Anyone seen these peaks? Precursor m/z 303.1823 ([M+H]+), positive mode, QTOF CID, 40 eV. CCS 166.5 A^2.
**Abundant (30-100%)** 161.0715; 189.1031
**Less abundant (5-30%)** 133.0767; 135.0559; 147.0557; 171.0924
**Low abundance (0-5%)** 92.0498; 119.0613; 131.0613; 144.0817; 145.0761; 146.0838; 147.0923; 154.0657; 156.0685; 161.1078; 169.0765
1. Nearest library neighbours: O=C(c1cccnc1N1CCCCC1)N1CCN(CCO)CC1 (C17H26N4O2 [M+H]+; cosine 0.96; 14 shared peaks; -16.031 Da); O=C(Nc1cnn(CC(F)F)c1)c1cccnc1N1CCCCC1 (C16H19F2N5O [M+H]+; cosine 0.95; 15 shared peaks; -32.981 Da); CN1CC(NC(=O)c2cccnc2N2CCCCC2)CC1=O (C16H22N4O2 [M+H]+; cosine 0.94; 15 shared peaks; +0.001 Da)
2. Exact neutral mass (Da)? 302.1743
3. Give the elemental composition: C16H22N4O2
4. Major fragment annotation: 189.1031 C11H13N2O+; 171.0924 C11H11N2+; 161.0715 C9H9N2O+; 147.0557 C8H7N2O+; 133.0767 C8H9N2+
5. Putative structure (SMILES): NC(=O)C1CCN(C(=O)c2cccnc2N2CCCCC2)C1
